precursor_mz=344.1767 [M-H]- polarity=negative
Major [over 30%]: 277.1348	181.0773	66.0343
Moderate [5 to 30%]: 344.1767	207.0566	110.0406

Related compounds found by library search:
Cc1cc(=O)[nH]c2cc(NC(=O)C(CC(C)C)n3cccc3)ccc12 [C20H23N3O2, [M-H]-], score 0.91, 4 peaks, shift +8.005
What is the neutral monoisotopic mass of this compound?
345.1853
State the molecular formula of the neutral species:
C19H24FN3O2
Which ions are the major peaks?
207.0566 C13H7N2O-, 110.0406 C6H5FN-, 66.0343 C4H4N-
Key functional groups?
amide, benzene ring, aryl fluoride
Output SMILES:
CC(C)CC(C(=O)Nc1ccc(F)c(C(=O)N(C)C)c1)n1cccc1
MS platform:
Orbitrap ID-X
Collision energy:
45% (normalized)
